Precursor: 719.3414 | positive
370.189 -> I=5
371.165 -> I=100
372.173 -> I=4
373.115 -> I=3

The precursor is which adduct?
[2M+Na]+
Provide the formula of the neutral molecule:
C18H22F2N4O
MS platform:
Bruker timsTOF Pro 2
Collision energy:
40 eV
Collision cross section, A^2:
256.3
